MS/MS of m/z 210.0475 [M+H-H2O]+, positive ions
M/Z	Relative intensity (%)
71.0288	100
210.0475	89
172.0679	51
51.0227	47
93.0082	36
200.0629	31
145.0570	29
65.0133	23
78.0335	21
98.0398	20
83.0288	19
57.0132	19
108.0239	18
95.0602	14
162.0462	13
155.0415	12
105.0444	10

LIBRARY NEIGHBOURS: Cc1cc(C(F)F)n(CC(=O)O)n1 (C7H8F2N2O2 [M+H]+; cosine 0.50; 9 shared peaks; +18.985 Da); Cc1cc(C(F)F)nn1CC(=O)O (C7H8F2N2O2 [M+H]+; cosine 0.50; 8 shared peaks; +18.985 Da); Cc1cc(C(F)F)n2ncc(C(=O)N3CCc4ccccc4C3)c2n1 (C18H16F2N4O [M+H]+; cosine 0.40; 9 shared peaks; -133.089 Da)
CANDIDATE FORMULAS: C9H7F2N3O2 (+0.7 ppm), C10H11FNO2P (-1.6 ppm), C14H10ClN (+2.7 ppm), C12H9N3S (-4.1 ppm); 6 CHNOPSFCl formulas within 5 ppm
FORMULA: C9H7F2N3O2
FRAGMENTS: 162.0462 C8H5FN3+
GROUPS: carboxylic acid; pyrazole; pyrimidine
SMILES: Cc1cc(C(F)F)n2ncc(C(=O)O)c2n1
NAME: 7-(difluoromethyl)-5-methylpyrazolo[1,5-a]pyrimidine-3-carboxylic acid
INSTRUMENT: Orbitrap ID-X, MSn scans merged into one pseudo-MS2
COLLISION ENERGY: merged NCE 20/40/45/60
